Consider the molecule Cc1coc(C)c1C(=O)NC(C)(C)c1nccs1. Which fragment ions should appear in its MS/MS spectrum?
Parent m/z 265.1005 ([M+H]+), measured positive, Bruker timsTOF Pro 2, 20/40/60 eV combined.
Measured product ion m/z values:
abundant (30-100%):
123.045 [C7H7O2+]	126.038 [C6H8NS+]
less abundant (5-30%):
140.071 [C7H10NO2+]
low abundance (0-5%):
86.007 [C3H4NS+]	98.007	265.102 [C13H17N2O2S+]
